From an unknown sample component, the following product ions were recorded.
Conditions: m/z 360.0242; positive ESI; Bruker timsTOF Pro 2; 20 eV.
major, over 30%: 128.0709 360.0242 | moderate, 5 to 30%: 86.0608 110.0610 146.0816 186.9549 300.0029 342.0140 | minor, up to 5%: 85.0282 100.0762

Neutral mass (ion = [M+H]+): 360.0242 - 1.0073 = 359.0169 Da.
Allowing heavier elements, C14H15BrFNO4 fits at +0.2 ppm (RDBE 7).
Identify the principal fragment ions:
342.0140 C14H14BrFNO3+, loss of water (H2O)
300.0029 C12H12BrFNO2+, loss of acetic acid (C2H4O2)
186.9549 C7H5BrF+, loss of C7H11NO4
146.0816 C6H12NO3+, loss of C8H4BrFO
128.0709 C6H10NO2+, loss of C8H6BrFO2
86.0608 C4H8NO+, loss of C10H8BrFO3
Our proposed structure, O=C(O)CC1CN(C(=O)Cc2ccc(F)c(Br)c2)CCO1, matches the formula C14H15BrFNO4.
